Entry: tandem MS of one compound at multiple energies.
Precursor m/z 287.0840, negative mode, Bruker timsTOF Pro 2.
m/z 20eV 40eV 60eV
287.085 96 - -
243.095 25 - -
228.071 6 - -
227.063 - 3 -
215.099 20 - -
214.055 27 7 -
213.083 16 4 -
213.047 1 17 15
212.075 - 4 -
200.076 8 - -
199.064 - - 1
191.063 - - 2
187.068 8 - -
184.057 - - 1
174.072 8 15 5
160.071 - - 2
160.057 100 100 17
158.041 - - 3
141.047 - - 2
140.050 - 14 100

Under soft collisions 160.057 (C10H7FN-) leads; under hard collisions 140.050 (C10H6N-) leads.
Question: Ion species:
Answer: [M-H]-
Question: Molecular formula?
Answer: C15H13FN2O3
Question: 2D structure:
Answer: Cc1cc(C(=O)NC2(C(=O)O)CC2)c2ccc(F)cc2n1
Question: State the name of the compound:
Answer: 1-(7-fluoro-2-methylquinoline-4-amido)cyclopropane-1-carboxylic acid
